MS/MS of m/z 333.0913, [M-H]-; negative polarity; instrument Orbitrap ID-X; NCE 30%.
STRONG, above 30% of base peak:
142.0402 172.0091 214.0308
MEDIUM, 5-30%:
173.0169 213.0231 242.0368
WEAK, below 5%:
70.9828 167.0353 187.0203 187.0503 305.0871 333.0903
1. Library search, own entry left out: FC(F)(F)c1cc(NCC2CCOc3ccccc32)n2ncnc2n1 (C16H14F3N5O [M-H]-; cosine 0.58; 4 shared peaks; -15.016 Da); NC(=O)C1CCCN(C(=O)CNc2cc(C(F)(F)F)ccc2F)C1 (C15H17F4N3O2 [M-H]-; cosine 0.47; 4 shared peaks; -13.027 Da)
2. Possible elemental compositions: C11H16ClF5N4 (+0.6 ppm), C11H19ClN6O2S (+2.1 ppm), C9H18N8O2S2 (-2.5 ppm), C17H14N6S (-4.5 ppm); 46 CHNOPSFCl formulas within 5 ppm
3. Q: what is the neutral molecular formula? C17H14N6S
4. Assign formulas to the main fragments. 242.0368 C10H6N6S-, 213.0231 C10H5N4S-, 173.0169 C9H5N2S-, 172.0091 C9H4N2S-
5. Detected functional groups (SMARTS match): benzene ring; thiazole
6. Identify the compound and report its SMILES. c1ccc(CNc2nc(-c3cccc(-n4cnnn4)c3)cs2)cc1
